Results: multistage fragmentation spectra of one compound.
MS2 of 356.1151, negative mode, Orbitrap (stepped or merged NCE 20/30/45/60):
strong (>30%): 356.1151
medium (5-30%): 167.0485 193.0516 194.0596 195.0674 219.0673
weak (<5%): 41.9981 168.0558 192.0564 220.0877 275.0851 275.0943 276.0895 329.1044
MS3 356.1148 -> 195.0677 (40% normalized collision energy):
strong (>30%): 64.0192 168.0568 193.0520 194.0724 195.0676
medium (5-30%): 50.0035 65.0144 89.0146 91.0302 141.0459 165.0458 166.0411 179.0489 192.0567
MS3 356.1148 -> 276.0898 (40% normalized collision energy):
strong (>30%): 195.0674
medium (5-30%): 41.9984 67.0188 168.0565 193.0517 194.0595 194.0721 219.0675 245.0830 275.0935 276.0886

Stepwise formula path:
C20H14N5O2- -(C9H7NO2)-> C11H7N4-
C20H14N5O2- -(C5H4O)-> C15H10N5O-
{"adduct": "[M-H]-", "formula": "C20H15N5O2", "smiles": "O=C(NCC#C)c1cc(-c2cccnc2)nc2c1cnn2Cc1ccco1"}
